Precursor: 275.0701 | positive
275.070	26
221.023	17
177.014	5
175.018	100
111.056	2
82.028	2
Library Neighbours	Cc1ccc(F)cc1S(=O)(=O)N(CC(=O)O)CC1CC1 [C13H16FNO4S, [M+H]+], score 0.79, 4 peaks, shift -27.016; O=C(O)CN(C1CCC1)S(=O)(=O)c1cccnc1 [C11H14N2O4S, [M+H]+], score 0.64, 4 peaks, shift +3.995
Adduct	[M+H]+
Formula	C10H14N2O5S
Fragments	221.023 C6H9N2O5S+, 175.018 C5H7N2O3S+
Name	2-[N-cyclobutyl(1,2-oxazol-3-yl)methanesulfonamido]acetic acid
Smiles	O=C(O)CN(C1CCC1)S(=O)(=O)Cc1ccon1
Instrument	Bruker timsTOF Pro 2
Collision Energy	20 eV
Ccs	153.7
